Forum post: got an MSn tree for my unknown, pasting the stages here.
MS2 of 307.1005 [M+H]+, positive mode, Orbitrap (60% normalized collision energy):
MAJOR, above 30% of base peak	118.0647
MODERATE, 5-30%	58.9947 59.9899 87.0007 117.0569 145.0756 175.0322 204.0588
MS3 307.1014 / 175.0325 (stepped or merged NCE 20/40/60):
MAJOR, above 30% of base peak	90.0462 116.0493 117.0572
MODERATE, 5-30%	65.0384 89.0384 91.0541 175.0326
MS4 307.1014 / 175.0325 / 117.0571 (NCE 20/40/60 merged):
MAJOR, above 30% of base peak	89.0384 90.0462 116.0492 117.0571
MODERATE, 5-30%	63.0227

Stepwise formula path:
C17H15N4S+, minus C8H8N2 gives C9H7N2S+, minus CNS gives C8H7N+
{"formula": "C17H14N4S", "smiles": "Cc1cccc(-c2nc3n(n2)N=C(c2ccccc2)CS3)c1"}
